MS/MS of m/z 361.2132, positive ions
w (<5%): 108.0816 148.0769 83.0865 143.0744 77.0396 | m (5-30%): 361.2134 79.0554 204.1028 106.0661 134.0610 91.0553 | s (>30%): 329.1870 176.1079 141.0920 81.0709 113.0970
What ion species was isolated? [M+H]+. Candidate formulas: C13H25F5N6 (-0.5 ppm), C20H28N2O4 (+2.8 ppm), C15H28F4N2O3 (+6.4 ppm), C13H25FN8O3 (+7.1 ppm); 39 CHNOPSFCl formulas within 10 ppm. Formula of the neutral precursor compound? C20H28N2O4. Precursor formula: C20H29N2O4+. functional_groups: amide, methoxy, benzene ring. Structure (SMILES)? COCCC1(C(=O)NCc2cccc(NC(=O)C3CCCO3)c2)CCC1. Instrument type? Bruker timsTOF Pro 2. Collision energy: 20/40/60 eV combined. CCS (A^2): 190.1.
